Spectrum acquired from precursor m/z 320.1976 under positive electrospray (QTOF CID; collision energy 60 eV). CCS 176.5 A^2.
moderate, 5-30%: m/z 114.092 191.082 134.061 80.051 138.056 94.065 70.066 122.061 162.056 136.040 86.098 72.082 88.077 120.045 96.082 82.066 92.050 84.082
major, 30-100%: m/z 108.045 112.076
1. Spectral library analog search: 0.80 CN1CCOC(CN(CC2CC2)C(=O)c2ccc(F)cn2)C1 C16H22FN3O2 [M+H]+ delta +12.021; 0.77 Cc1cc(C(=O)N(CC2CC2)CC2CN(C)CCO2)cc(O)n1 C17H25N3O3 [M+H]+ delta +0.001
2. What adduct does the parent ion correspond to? [M+H]+
3. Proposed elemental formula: C17H25N3O3
4. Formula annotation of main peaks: 191.082 C10H11N2O2+, 138.056 C7H8NO2+, 134.061 C8H8NO+, 114.092 C6H12NO+, 112.076 C6H10NO+, 108.045 C6H6NO+, 94.065 C6H8N+, 80.051 C5H6N+
5. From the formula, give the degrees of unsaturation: 7
6. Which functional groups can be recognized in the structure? amide, tertiary amine, pyridine, morpholine
7. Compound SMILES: Cc1cc(O)nc(C(=O)N(CC2CC2)CC2CN(C)CCO2)c1
8. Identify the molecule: N-(cyclopropylmethyl)-6-hydroxy-4-methyl-N-[(4-methylmorpholin-2-yl)methyl]pyridine-2-carboxamide
